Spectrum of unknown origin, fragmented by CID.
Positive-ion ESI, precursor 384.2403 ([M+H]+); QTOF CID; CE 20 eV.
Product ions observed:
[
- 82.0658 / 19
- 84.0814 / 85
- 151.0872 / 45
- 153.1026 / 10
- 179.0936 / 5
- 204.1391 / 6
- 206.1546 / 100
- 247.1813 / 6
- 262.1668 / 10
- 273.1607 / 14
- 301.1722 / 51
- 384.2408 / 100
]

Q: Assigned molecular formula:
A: C21H29N5O2
Q: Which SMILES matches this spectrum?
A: Cc1ccc(OC2CCN(C(=O)c3cn(C4CCNCC4)nn3)CC2)cc1C
